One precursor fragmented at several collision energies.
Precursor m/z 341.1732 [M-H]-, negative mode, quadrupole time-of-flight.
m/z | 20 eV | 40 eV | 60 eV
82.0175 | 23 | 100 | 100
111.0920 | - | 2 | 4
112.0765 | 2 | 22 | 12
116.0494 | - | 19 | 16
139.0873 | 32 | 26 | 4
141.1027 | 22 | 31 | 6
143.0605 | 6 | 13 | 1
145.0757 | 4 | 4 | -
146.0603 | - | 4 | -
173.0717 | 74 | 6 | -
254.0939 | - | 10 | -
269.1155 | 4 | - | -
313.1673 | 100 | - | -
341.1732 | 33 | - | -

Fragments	313.1673 C17H21N4O2-, 143.0605 C9H7N2-, 141.1027 C7H13N2O-, 139.0873 C7H11N2O-, 112.0765 C6H10NO-
Formula	C17H22N6O2
Smiles	CC(C)C1C(=O)NCCN1C(=O)Nc1cn(Cc2ccccc2)nn1
